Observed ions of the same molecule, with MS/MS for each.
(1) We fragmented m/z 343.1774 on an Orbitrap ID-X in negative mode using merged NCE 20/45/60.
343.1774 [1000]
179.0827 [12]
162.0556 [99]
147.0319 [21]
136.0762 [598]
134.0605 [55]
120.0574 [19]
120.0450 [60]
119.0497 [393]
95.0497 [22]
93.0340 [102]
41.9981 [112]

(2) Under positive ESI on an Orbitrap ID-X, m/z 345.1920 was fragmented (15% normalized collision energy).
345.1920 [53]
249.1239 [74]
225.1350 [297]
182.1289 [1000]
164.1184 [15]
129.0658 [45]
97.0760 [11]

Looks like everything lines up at 344.1847 from 343.1774 as [M-H]-; 344.1847 from 345.1920 as [M+H]+ neutral.
Question: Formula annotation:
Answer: C18H24N4O3
Question: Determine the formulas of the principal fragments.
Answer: from the [M+H]+ precursor, 249.1239 C13H17N2O3+, 225.1350 C10H17N4O2+, 182.1289 C9H16N3O+, 129.0658 C5H9N2O2+
Question: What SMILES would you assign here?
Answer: Cc1c(C2OCCC2NC(=O)NC(C)c2cccc(O)c2)cnn1C
